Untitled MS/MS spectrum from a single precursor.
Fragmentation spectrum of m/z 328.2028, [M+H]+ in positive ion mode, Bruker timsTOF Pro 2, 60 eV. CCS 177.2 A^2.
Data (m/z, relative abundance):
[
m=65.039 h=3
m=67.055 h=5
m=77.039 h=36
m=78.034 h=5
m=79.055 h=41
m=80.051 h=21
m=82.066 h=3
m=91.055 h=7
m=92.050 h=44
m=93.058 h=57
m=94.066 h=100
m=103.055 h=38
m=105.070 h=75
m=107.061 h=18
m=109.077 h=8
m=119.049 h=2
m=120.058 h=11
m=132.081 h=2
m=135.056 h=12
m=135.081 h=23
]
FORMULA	C19H25N3O2
SMILES	COc1ccccc1C(C)NC(=O)N(Cc1cccnc1)C(C)C
NAME	3-[1-(2-methoxyphenyl)ethyl]-1-(propan-2-yl)-1-[(pyridin-3-yl)methyl]urea
